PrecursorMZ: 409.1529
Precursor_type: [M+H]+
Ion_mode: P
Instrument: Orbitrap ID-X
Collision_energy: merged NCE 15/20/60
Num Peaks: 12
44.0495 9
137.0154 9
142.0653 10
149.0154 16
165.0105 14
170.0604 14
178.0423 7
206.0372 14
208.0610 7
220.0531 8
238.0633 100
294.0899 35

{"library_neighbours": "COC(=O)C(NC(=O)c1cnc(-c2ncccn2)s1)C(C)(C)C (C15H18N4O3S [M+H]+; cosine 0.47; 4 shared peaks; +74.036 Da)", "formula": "C20H25ClN2O5", "fragments": "294.0899 C15H17ClNO3+, 238.0633 C12H13ClNO2+, 206.0372 C11H9ClNO+, 170.0604 C11H8NO+, 142.0653 C10H8N+"}
